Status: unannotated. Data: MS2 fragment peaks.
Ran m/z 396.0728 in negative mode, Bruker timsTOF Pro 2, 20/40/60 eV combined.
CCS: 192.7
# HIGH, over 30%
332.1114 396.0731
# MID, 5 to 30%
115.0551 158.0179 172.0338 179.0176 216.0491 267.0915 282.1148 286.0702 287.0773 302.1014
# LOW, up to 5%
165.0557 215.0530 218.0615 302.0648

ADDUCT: [M-H]-
FORMULA: C18H17F2NO5S
SMILES: COc1ccc(C(=O)NC2CS(=O)(=O)Cc3ccccc32)cc1OC(F)F
